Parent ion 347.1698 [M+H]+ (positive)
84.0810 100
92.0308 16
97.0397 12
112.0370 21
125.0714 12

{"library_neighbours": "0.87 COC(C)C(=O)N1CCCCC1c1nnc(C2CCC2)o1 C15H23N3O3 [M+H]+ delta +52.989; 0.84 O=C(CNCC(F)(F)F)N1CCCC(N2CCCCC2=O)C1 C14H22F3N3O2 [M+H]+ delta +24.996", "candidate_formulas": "C8H21F3N10S (+0.5 ppm), C15H21F3N4O2 (+2.5 ppm), C13H26N6OS2 (+4.5 ppm), C10H28ClN6O3P (-6.9 ppm), C14H23FN4O5 (-7.9 ppm); 57 CHNOPSFCl formulas within 10 ppm", "formula": "C15H21F3N4O2", "diagnostic_ions": "84.0810 = tetrahydropyridinium (piperidine type)", "smiles": "C1(c2nnc(C3CCC3)o2)CCCCN1C(=O)CNCC(F)(F)F", "instrument": "Bruker timsTOF Pro 2", "collision_energy": "60 eV", "ccs": "179.4"}
